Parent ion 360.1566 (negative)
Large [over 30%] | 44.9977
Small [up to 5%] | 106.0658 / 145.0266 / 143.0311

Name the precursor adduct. [M+HCOO]-
Candidate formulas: C17H21N3O3 (+0.3 ppm), C9H25N5O5S (+2.4 ppm), C11H27Cl2N5O (-2.8 ppm); 17 CHNOPSFCl formulas within 5 ppm
Molecular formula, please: C17H21N3O3
Note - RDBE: 9
Instrument: Orbitrap ID-X
Collision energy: 60% (normalized)
